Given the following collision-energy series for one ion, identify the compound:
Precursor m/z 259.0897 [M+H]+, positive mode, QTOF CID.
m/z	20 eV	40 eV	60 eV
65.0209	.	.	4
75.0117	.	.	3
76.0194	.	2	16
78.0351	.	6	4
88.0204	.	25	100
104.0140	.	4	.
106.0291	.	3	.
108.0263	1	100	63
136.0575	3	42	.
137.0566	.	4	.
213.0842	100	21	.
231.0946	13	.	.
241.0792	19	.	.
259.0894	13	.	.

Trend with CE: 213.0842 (C10H11F2N2O+) dominant early, 88.0204 (C3H3FNO+) dominant late.
{"fragments": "241.0792 C11H11F2N2O2+; 231.0946 C10H13F2N2O2+; 213.0842 C10H11F2N2O+; 136.0575 C5H8F2NO+; 108.0263 C3H4F2NO+; 88.0204 C3H3FNO+", "formula": "C11H12F2N2O3", "smiles": "CCN(CC(F)F)C(=O)c1ccnc(C(=O)O)c1"}
